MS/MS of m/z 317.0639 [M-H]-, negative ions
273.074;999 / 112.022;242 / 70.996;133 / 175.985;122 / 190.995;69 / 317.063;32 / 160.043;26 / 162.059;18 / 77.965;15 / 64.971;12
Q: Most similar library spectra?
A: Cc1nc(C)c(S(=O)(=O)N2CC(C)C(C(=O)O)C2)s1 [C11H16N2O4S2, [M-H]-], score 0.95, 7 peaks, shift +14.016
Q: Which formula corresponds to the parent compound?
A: C12H18N2O4S2
Q: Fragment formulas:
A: 273.074 C11H17N2O2S2-; 190.995 C5H7N2O2S2-; 175.985 C5H6NO2S2-; 112.022 C5H6NS-
Q: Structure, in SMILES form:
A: CCC1C(C(=O)O)CCN1S(=O)(=O)c1sc(C)nc1C
Q: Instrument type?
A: Bruker timsTOF Pro 2
Q: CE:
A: stepped 20/40/60 eV
Q: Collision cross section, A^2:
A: 174.5
